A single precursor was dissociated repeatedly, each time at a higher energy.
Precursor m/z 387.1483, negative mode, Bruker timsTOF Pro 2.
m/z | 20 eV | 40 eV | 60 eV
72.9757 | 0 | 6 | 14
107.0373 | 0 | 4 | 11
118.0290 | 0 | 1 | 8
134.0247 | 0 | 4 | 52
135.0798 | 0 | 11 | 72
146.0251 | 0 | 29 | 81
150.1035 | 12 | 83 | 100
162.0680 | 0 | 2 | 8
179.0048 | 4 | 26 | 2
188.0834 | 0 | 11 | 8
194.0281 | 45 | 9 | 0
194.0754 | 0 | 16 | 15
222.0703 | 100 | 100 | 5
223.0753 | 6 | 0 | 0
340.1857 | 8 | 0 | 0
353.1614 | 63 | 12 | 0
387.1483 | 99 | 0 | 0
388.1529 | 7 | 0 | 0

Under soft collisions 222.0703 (C10H12N3OS-) leads; under hard collisions 150.1035 (C8H12N3-) leads.
{"adduct": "[M-H]-", "fragments": "222.0703 C10H12N3OS-, 194.0754 C9H12N3S-, 194.0281 C9H8NO2S-, 150.1035 C8H12N3-, 146.0251 C8H4NO2-, 134.0247 C7H4NO2-, 72.9757 C2HOS-", "formula": "C19H24N4O3S", "smiles": "COc1ccc(NC(=O)CSCC(=O)Nc2c3c(nn2C)CCCC3)cc1"}
